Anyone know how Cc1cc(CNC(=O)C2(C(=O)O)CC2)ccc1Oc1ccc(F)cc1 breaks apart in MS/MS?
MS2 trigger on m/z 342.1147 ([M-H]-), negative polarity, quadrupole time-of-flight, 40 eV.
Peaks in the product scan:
	95.0307: 10.7 = C6H4F-
	111.0253: 83.5 = C6H4FO-
	134.0610: 100.0 = C8H8NO-
	161.0475: 10.2 = C9H7NO2-
	201.0726: 77.2 = C13H10FO-
	202.0866: 43.6 = C12H12NO2-
	256.0782: 10.7 = C15H11FNO2-
	298.1267: 76.4 = C18H17FNO2-
